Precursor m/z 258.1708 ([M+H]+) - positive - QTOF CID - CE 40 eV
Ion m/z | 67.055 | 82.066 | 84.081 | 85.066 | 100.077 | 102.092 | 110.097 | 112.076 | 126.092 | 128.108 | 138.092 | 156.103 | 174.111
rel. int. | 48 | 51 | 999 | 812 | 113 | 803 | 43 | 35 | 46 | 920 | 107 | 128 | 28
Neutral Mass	257.1627
Precursor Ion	C13H24NO4+
Fragments	156.103 C8H14NO2+; 138.092 C8H12NO+; 128.108 C7H14NO+; 102.092 C5H12NO+; 100.077 C5H10NO+; 85.066 C5H9O+; 84.081 C5H10N+; 82.066 C5H8N+
Formula	C13H23NO4
Rdbe	3
Groups	amide; alcohol; pyrrolidine
Smiles	CC(OCC1CCCO1)C(=O)N1CCCC1CO
